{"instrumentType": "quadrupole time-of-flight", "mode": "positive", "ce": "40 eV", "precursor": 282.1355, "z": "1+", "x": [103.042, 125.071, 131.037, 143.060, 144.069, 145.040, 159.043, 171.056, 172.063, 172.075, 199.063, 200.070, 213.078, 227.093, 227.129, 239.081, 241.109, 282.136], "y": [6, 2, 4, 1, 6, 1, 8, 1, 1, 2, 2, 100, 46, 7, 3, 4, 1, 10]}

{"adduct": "[M+H]+", "neutral_mass": "281.1277", "formula": "C15H15N5O", "smiles": "C(#N)Cn1c(=O)n2nc(CCCC)nc2c2ccccc21"}
